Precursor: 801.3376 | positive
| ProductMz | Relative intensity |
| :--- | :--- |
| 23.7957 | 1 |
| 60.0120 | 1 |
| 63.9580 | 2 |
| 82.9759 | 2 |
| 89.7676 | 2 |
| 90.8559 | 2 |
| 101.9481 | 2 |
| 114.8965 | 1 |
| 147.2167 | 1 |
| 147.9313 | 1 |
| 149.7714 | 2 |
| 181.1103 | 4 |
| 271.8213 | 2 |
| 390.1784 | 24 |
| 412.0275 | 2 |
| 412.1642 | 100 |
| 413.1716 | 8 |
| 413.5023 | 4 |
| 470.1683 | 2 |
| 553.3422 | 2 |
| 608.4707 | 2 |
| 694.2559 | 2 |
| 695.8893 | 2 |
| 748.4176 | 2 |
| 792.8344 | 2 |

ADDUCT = [2M+Na]+
FORMULA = C23H23N3O3
FRAGMENTS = 412.1642 C23H23N3NaO3+
SMILES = CN(C)C(=O)c1ncoc1C1C2CC1N(C(=O)Cc1ccc3ccccc3c1)C2
NAME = N,N-dimethyl-5-{2-[2-(naphthalen-2-yl)acetyl]-2-azabicyclo[2.1.1]hexan-5-yl}-1,3-oxazole-4-carboxamide
INSTRUMENT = Bruker timsTOF Pro 2
COLLISION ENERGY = 40 eV
CCS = 259.0
